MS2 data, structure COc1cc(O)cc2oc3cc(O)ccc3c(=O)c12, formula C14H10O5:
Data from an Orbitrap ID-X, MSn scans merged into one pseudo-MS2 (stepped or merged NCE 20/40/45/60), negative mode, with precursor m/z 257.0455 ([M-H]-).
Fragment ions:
116.0268:7%; 130.0424:3%; 132.0217:5%; 141.0346:3%; 142.0425:2%; 144.0217:5%; 158.0373:12%; 160.0166:5%; 170.0373:3%; 172.0166:9%; 185.0241:6%; 186.0320:12%; 214.0266:48% C12H6O4-; 242.0211:100% C13H6O5-; 257.0443:39%
